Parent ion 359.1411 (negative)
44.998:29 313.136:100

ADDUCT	[M+HCOO]-
NEUTRAL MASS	314.1431
CANDIDATE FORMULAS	C18H19FN2O2 (-0.5 ppm), C20H23ClO (-2.7 ppm), C9H22N4O8 (-2.8 ppm), C12H25Cl2FN4 (-3.6 ppm); 21 CHNOPSFCl formulas within 5 ppm
FORMULA	C18H19FN2O2
GROUPS	amide; benzene ring; pyridine; aryl fluoride
SMILES	O=C(NCc1ccc(F)cc1)c1ccnc(OC2CCCC2)c1
NAME	2-(cyclopentyloxy)-N-(4-fluorobenzyl)isonicotinamide
INSTRUMENT	Orbitrap ID-X
COLLISION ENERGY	20% (normalized)
